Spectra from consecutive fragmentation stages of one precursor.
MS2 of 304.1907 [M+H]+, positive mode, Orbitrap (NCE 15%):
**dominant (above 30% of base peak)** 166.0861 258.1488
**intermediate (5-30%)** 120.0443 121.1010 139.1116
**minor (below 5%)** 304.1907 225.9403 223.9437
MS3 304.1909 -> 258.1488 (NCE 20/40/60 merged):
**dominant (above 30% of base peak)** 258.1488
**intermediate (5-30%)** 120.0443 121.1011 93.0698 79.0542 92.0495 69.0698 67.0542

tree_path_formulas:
C18H26NO3+ -(C2H6O)-> C16H20NO2+
Formula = C18H25NO3
Smiles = CCOC(=O)c1ccccc1NC(=O)CCC1CCCCC1
Name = ethyl 2-(3-cyclohexylpropanoylamino)benzoate
